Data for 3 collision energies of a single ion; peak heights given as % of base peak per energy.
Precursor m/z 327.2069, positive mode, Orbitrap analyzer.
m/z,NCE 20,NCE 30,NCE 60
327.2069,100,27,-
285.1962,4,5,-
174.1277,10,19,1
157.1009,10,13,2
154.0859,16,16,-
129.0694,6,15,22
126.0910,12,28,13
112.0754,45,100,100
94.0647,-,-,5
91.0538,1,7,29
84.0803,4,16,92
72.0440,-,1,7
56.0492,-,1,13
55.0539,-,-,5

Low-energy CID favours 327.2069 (C20H27N2O2+), whereas high-energy CID favours 112.0754 (C6H10NO+).
What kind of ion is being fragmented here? [M+H]+. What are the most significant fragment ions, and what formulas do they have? 174.1277 C12H16N+, 157.1009 C12H13+, 154.0859 C8H12NO2+, 129.0694 C10H9+, 126.0910 C7H12NO+, 112.0754 C6H10NO+, 91.0538 C7H7+, 84.0803 C5H10N+. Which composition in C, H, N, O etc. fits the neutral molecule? C20H26N2O2. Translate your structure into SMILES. CC(=O)N1CCC(C(=O)N2CC3(CC(c4ccccc4)C3)C2)CC1.
